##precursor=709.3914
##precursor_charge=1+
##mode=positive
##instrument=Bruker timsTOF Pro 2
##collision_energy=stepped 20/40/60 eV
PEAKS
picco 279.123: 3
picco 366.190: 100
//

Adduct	[2M+Na]+
Formula	C18H25N5O2
Groups	amide, tertiary amine, benzene ring, morpholine
Name	N-[2-methyl-2-(morpholin-4-yl)butyl]-2-phenyl-2H-1,2,3-triazole-4-carboxamide
Smiles	n1(-c2ccccc2)ncc(C(=O)NCC(C)(CC)N2CCOCC2)n1
